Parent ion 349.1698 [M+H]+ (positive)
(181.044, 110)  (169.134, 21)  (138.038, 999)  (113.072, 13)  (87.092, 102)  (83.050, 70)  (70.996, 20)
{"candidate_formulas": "C17H21F5N2 (+0.1 ppm), C17H24N4O2S (+1.5 ppm), C15H26FN2O4P (+3.2 ppm), C12H24F4N4OS (+5.3 ppm); 57 CHNOPSFCl formulas within 10 ppm", "formula": "C17H24N4O2S", "smiles": "CC1CC1C(=O)N1CCN(C(=O)NCc2csc(C3CC3)n2)CC1", "instrument": "Bruker timsTOF Pro 2", "collision_energy": "40 eV", "ccs": "178.3"}
